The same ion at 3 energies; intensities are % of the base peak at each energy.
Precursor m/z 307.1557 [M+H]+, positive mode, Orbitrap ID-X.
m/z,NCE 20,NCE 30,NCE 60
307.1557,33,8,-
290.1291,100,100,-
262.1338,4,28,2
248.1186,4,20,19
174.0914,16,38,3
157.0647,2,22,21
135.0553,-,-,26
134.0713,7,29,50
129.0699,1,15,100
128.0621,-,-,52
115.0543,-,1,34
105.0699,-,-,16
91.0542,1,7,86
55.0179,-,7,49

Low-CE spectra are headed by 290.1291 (C18H16N3O+); high-CE spectra are headed by 129.0699 (C10H9+).
Q: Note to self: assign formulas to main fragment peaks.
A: 290.1291 C18H16N3O+; 262.1338 C17H16N3+; 248.1186 C16H14N3+; 174.0914 C11H12NO+; 157.0647 C11H9O+; 134.0713 C7H8N3+; 129.0699 C10H9+; 128.0621 C10H8+
Q: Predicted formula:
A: C18H18N4O
Q: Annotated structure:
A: C1CC(=O)NC(c2ccccc2)C1Nc1cc(C)c(C#N)cn1
